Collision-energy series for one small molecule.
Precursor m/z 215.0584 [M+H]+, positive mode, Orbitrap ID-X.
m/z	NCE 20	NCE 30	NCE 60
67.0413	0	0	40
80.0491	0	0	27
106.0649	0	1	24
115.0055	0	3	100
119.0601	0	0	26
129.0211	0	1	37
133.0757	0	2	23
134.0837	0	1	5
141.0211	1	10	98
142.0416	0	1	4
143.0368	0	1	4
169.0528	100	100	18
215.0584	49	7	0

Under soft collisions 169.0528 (C8H10ClN2+) leads; under hard collisions 115.0055 (C4H4ClN2+) leads.
Q: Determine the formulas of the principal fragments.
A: 169.0528 C8H10ClN2+, 141.0211 C6H6ClN2+, 133.0757 C8H9N2+, 129.0211 C5H6ClN2+, 119.0601 C7H7N2+, 115.0055 C4H4ClN2+
Q: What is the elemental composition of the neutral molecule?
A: C9H11ClN2O2
Q: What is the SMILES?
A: CC(C(=O)O)n1cc(Cl)c(C2CC2)n1
